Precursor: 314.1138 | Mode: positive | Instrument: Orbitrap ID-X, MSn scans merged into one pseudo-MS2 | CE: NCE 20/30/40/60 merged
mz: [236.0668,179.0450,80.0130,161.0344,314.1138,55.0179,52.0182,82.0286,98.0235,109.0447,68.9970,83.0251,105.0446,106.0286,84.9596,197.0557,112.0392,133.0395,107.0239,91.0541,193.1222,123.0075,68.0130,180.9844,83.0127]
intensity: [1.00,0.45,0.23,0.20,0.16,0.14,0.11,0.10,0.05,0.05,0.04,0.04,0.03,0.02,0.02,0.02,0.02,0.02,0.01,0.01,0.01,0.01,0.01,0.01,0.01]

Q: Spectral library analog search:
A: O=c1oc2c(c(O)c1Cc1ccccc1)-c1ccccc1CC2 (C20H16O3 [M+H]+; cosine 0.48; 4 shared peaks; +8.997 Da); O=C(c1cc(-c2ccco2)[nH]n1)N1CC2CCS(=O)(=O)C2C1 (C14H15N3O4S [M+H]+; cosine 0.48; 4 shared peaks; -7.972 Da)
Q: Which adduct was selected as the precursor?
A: [M+H]+
Q: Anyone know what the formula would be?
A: C16H15N3O4
Q: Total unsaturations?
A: 11
Q: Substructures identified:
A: benzene ring, pyridine, pyrimidine
Q: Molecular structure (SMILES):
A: c1cccc(Cc2c(O)[nH]c3c(c2=O)c(=O)n(C)c(=O)n3C)c1
